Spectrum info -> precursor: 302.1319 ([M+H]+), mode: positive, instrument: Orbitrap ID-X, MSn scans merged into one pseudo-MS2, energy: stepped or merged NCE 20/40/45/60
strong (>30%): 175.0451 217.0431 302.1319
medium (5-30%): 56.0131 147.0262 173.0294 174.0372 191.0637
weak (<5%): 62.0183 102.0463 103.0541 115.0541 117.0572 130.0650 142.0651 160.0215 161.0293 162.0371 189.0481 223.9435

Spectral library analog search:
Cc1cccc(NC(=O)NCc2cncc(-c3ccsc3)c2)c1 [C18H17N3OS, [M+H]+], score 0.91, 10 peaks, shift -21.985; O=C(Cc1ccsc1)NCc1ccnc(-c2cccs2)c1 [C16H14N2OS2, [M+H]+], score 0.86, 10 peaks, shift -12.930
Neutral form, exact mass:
301.1249
Candidate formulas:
C16H19N3OS (-0.9 ppm), C8H23N5O3S2 (+1.3 ppm), C13H20FN3O2S (-4.7 ppm); 15 CHNOPSFCl formulas within 5 ppm
Give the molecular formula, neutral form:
C16H19N3OS
Major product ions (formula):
217.0431 C11H9N2OS+, 175.0451 C10H9NS+, 174.0372 C10H8NS+
Canonical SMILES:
O=C(NCc1cncc(-c2cccs2)c1)NC1CCCC1
